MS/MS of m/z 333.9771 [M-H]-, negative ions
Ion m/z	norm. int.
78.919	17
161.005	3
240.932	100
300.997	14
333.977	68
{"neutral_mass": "334.9840", "formula": "C12H10BrN5S", "fragments": "240.932 C7H4BrN3S-; 78.919 Br-", "diagnostic_ions": "78.919 = bromide", "smiles": "Cc1nc2[nH]c(SCc3ncccn3)nc2cc1Br", "instrument": "Bruker timsTOF Pro 2", "collision_energy": "20/40/60 eV combined", "ccs": "170.0"}
